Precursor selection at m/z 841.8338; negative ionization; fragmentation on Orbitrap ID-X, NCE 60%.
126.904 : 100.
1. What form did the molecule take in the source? [M+Cl]-
2. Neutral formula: C18H24I3N3O9
3. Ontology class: Benzene and substituted derivatives / Benzoic acids and derivatives
4. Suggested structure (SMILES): O=C(NCC(O)CO)c1c(I)c(C(=O)NCC(O)CO)c(I)c(N(CCO)C(=O)CO)c1I
5. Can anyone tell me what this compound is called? ioversol
